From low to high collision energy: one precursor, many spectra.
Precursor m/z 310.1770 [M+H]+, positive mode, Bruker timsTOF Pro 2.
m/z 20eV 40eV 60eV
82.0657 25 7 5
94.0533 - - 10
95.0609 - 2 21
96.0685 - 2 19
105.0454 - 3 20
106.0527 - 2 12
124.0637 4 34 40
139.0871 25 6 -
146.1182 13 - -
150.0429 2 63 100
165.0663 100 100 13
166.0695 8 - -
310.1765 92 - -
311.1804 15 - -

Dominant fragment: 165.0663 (C8H9N2O2+) at low energy, 150.0429 (C7H6N2O2+) at high energy.
{"formula": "C15H23N3O4", "smiles": "CCOC1CC(O)(CNC(=O)Nc2cc(C)cnc2OC)C1", "name": "3-[(3-ethoxy-1-hydroxycyclobutyl)methyl]-1-(2-methoxy-5-methylpyridin-3-yl)urea"}
